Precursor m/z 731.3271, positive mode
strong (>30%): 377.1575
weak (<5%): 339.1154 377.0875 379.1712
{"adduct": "[2M+Na]+", "formula": "C19H22N4O3", "instrument": "Bruker timsTOF Pro 2", "collision_energy": "20 eV", "ccs": "250.8"}
